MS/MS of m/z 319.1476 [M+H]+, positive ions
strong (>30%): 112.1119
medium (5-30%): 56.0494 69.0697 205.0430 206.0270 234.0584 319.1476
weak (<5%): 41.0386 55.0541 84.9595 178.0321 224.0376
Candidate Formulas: C11H21F3N2O5 (+0.2 ppm), C17H22N2O2S (+0.4 ppm), C12H22F4N2OS (+4.5 ppm); 24 CHNOPSFCl formulas within 5 ppm
Formula: C17H22N2O2S
Rdbe: 8
Smiles: n1cccc2cccc(S(=O)(=O)CC(C)N3CCCCC3)c12
Instrument: Orbitrap ID-X, MSn scans merged into one pseudo-MS2
Collision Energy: NCE 20/30/40/60 merged
